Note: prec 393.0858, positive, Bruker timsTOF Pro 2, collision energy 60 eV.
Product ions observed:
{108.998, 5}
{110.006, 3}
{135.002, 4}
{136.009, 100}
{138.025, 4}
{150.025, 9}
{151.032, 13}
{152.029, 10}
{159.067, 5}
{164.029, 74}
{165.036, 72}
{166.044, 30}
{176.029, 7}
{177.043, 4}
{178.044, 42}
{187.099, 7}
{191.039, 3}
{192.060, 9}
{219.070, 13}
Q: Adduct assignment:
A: [M+H]+
Q: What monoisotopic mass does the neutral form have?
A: 392.0777
Q: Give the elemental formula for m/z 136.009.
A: C6H4N2S+
Q: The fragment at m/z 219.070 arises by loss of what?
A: C7H7FO2S
Q: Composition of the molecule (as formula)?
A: C17H17FN4O2S2
Q: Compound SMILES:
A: n1cnc(N2CCN(S(=O)(=O)c3cc(C)ccc3F)CC2)c2sccc12
